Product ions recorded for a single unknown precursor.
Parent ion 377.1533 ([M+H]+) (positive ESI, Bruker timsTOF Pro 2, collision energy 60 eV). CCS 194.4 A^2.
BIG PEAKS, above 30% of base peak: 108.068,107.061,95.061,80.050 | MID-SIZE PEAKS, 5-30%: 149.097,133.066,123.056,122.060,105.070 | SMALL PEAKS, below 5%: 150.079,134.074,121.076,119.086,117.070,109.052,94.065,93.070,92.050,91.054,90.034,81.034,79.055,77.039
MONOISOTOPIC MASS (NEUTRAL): 376.1457
Which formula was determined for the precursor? C19H25N2O4S+
Assigned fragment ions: 149.097 C10H13O+; 108.068 C6H8N2+; 107.061 C6H7N2+
Write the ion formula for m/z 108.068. C6H8N2+
Which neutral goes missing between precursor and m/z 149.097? C9H12N2O3S
Indicative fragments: 91.054 = benzyl/tropylium, 77.039 = phenyl
Chemical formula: C19H24N2O4S
Unsaturation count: 9
Structural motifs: amide; methoxy; aniline nitrogen; sulfonamide; benzene ring
Which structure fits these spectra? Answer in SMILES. COc1cc(C)c(C(C)C)cc1S(=O)(=O)Nc1ccc(NC(C)=O)cc1
